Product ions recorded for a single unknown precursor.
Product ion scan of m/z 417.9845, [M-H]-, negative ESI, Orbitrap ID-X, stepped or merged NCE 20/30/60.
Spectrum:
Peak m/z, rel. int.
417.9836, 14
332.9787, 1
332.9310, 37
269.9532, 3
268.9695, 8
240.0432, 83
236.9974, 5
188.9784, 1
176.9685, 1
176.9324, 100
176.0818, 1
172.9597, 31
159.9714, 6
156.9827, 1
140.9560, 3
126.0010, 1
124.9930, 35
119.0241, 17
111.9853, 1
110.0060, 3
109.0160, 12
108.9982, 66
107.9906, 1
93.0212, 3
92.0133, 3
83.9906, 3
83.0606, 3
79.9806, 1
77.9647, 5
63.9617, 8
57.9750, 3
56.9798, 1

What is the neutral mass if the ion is [M-H]-? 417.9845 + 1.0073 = 418.9918 Da.
133 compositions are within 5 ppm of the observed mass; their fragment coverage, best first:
C10H9ClF3N5O6S +0.9 ppm, 100%
C9H16Cl2N7O2PS2 -0.9 ppm, 100%
C15H10N5O4PS2 +1.4 ppm, 100%
C15H15Cl2N3O3S2 -3.4 ppm, 100%
Both C15H15Cl2N3O3S2 and C15H10N5O4PS2 account for the product ions equally. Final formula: C15H15Cl2N3O3S2 (-3.4 ppm, RDBE 9).
Key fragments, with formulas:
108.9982 C5H3NS-, loss of C10H11Cl2N2O3S
77.9647 NO2S-, loss of C15H14Cl2N2OS
63.9617 O2S-, loss of C15H14Cl2N3OS
Compound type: Thioethers / Aryl thioethers
Spectrum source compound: c1(Cl)ccc(Sc2ccncc2S(=O)(=O)NC(=O)NCCC)cc1Cl, C15H15Cl2N3O3S2.
Some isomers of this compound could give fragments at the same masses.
